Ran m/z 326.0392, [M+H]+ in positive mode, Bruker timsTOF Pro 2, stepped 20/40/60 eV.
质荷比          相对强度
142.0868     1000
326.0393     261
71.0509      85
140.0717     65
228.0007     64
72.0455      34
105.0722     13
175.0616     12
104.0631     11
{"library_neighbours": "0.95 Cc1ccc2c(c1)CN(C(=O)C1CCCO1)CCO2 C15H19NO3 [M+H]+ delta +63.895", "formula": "C14H16BrNO3", "rdbe": "7", "smiles": "C1(C(=O)N2CCOc3cc(Br)ccc3C2)CCCO1"}
